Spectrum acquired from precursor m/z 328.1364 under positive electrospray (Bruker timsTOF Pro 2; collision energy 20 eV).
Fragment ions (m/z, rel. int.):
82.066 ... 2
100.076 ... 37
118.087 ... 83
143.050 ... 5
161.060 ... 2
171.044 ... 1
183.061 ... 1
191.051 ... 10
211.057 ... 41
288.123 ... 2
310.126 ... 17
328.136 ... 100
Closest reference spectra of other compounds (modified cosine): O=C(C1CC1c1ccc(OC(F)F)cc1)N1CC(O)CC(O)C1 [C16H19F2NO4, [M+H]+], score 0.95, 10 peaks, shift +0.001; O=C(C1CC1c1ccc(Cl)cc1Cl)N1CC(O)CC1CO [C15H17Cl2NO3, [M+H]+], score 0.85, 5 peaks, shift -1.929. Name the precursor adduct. [M+H]+. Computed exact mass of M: 327.1282. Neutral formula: C16H19F2NO4. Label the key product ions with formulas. 310.126 C16H18F2NO3+; 211.057 C11H9F2O2+; 191.051 C11H8FO2+; 118.087 C5H12NO2+; 100.076 C5H10NO+. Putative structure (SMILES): O=C(C1CC1c1ccc(OC(F)F)cc1)N1CC(O)CC1CO.
